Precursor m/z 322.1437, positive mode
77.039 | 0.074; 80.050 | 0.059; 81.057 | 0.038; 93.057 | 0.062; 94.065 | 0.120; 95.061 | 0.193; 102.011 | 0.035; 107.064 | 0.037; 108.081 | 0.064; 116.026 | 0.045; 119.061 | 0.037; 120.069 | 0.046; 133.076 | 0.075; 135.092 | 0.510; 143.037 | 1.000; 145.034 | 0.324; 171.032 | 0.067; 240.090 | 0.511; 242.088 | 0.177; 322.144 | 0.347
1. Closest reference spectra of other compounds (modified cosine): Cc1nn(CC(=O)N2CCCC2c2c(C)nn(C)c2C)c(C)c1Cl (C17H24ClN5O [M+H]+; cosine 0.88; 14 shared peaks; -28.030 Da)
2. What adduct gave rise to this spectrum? [M+H]+
3. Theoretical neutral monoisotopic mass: 321.1356
4. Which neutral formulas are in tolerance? C15H20ClN5O (+2.4 ppm), C15H28ClNS2 (+3.9 ppm), C10H20ClF4N5 (+6.5 ppm), C12H20FN3O6 (+8.8 ppm); 39 CHNOPSFCl formulas within 10 ppm
5. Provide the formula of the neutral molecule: C15H20ClN5O
6. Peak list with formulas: 240.090 C11H15ClN3O+, 143.037 C6H8ClN2+, 135.092 C8H11N2+
7. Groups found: amide, pyrrolidine, pyrazole, aryl chloride
8. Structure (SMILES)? Cc1nn(CC(=O)N2CCCC2c2cnn(C)c2)c(C)c1Cl
9. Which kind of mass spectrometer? Bruker timsTOF Pro 2
10. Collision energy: 20/40/60 eV combined
11. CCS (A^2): 174.1
